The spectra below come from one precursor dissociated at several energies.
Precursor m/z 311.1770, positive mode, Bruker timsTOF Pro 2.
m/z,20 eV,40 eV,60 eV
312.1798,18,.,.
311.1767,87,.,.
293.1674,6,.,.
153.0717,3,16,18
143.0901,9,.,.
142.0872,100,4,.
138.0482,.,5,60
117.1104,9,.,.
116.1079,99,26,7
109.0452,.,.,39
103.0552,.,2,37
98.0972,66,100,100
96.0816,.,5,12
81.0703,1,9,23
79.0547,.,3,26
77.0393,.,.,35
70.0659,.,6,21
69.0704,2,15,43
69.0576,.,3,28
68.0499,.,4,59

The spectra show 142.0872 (C7H12NO2+) as the strongest signal at low energy, with 98.0972 (C6H12N+) taking its place at high energy.
{"adduct": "[M+H]+", "fragments": "153.0717 C9H10FO+, 142.0872 C7H12NO2+, 138.0482 C8H7FO+, 116.1079 C6H14NO+, 109.0452 C7H6F+, 98.0972 C6H12N+, 96.0816 C6H10N+, 81.0703 C6H9+", "formula": "C16H23FN2O3", "smiles": "COc1cc(CCNC(=O)N2CCC(C(C)O)C2)ccc1F"}
